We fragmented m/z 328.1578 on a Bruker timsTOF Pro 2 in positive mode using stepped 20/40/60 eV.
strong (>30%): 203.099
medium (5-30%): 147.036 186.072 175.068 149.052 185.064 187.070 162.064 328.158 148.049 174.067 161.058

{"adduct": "[M+H]+", "formula": "C17H18FN5O", "groups": "amide, aniline nitrogen, nitrile, benzene ring, piperidine, pyrazole, aryl fluoride", "smiles": "CNC(=O)c1ccn(C2CCCN(c3cccc(F)c3C#N)C2)n1"}
